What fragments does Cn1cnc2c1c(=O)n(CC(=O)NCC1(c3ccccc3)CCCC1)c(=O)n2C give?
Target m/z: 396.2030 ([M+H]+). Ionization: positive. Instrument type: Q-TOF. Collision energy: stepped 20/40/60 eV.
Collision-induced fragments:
- abundant (over 30%): 193.074 [C8H9N4O2+]	221.068 [C9H9N4O3+]
- less abundant (5 to 30%): 165.078 [C7H9N4O+]	396.205 [C21H26N5O3+]
- low abundance (up to 5%): 108.056	122.072	136.051	138.067
CCS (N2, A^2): 186.6
